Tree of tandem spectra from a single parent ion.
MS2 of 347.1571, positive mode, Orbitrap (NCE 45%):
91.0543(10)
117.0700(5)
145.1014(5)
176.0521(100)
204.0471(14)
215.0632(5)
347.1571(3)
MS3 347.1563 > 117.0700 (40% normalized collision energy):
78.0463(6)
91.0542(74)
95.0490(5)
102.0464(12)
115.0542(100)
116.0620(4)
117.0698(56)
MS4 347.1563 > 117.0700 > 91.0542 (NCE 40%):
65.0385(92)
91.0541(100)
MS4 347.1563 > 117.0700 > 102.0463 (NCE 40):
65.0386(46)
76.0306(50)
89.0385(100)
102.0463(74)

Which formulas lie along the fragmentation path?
C19H21F2N2O2+ -(C10H12F2N2O2)-> C9H9+ -(C2H2)-> C7H7+
C19H21F2N2O2+ -(C10H12F2N2O2)-> C9H9+ -(CH3)-> C8H6+
1. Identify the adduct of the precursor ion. [M+H]+
2. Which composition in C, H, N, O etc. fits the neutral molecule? C19H20F2N2O2
3. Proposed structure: O=C(c1cc(OCC(F)F)ccn1)N1CCC(Cc2ccccc2)C1
